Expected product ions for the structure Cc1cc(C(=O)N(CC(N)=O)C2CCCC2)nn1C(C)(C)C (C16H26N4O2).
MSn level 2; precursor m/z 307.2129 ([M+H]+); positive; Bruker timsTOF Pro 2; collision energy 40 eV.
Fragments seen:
S, 30-100%	109.0408 [C5H5N2O+]
M, 5-30%	98.0979 [C6H12N+],138.0670,165.1026 [C9H13N2O+]
W, 0-5%	110.0387,206.1295 [C11H16N3O+]
